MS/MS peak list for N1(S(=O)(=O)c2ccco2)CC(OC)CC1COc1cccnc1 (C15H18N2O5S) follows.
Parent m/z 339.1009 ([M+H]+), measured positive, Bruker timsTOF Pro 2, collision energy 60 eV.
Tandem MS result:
68.0503;75 | 77.0395;147 | 80.0501;221 | 81.0345;112 | 82.0660;124 | 83.0137;174 | 91.0547;77 | 95.0131;258
96.0211;146 | 96.0448;312 | 98.0606;644 | 103.0546;71 | 111.0444;1000 | 113.0841;99 | 118.0655;76 | 130.9801;193
Collision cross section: 169.3
